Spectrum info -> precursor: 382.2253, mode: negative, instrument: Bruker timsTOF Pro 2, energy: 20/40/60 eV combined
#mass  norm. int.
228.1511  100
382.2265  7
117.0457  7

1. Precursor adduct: [M-H]-
2. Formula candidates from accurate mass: C21H29N5O2 (+1.2 ppm), C20H34ClN3O2 (-3.6 ppm), C16H29F4N5O (+4.6 ppm), C13H34ClN9S (-5.4 ppm), C15H34ClN5O4 (+6.9 ppm); 34 CHNOPSFCl formulas within 10 ppm
3. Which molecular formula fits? C21H29N5O2
4. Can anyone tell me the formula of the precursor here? C21H28N5O2-
5. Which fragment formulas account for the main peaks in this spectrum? 228.1511 C14H18N3-; 117.0457 C7H5N2-
6. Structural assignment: CC(=O)N1CC(CNC(=O)NC(c2nc3ccccc3[nH]2)C2CCCCC2)C1
